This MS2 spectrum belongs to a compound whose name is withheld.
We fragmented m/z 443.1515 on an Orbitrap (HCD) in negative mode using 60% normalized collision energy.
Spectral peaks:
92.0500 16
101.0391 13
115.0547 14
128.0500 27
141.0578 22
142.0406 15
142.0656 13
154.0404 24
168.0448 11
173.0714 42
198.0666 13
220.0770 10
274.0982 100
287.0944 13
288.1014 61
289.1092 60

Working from [M-H]-: M = 443.1515 + 1.0073 = 444.1588 Da.
Mass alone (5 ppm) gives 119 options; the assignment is C25H21FN4O3, error -2.2 ppm, RDBE 17.
Key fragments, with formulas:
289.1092 C17H13N4O-, loss of C8H7FO2
274.0982 C17H12N3O-, loss of C8H8FNO2
173.0714 C10H9N2O-, loss of C15H11FN2O2
101.0391 C8H5-, loss of C17H15FN4O3
92.0500 C6H6N-, loss of C19H14FN3O3
Likely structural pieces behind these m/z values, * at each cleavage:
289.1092 *NN=C(c1ccccc1*)c1c(C)[nH]n(-c2ccccc2)c1=O
274.0982 *N=C(c1ccccc1*)c1c(C)[nH]n(-c2ccccc2)c1=O
173.0714 *c1c(C)[nH]n(-c2ccccc2)c1=O
Structure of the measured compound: N'-[(2-fluorophenyl)(5-hydroxy-3-methyl-1-phenyl-1H-pyrazol-4-yl)methylene]-3-methoxybenzohydrazide, C25H21FN4O3, COc1cccc(C(=O)NN=C(c2ccccc2F)c2c(C)[nH]n(-c3ccccc3)c2=O)c1.
